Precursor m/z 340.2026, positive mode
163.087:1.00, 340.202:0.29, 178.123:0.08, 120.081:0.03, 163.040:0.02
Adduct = [M+H]+
Neutral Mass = 339.1947
Formula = C20H25N3O2
Rdbe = 10
Smiles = Cc1ccc(CNC(=O)N2Cc3ccccc3OC(C)(C)C2)nc1C
Instrument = Bruker timsTOF Pro 2
Collision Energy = 20 eV
Ccs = 181.4
